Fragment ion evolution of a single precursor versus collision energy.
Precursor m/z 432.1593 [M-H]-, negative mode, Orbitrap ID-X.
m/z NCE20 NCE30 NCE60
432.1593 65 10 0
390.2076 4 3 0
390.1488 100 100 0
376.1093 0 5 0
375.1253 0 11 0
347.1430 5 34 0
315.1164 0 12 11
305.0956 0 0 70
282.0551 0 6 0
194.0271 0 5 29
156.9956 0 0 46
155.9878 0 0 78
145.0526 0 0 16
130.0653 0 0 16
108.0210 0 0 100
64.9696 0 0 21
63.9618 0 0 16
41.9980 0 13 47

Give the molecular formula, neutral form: C21H27N3O5S
Top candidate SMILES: COc1ccc(-c2c(C)noc2NC(C)=O)cc1S(=O)(=O)NCCC1=CCCCC1
What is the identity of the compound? N-[4-(3-{[2-(CYCLOHEX-1-EN-1-YL)ETHYL]SULFAMOYL}-4-METHOXYPHENYL)-3-METHYL-1,2-OXAZOL-5-YL]ACETAMIDE
